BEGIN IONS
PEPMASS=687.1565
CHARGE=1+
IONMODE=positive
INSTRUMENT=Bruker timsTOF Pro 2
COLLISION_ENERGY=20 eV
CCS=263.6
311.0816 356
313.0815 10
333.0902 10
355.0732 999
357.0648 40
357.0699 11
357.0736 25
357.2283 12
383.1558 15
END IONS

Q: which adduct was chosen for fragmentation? [2M+Na]+
Exact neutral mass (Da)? 332.0831
What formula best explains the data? C16H16N2O4S
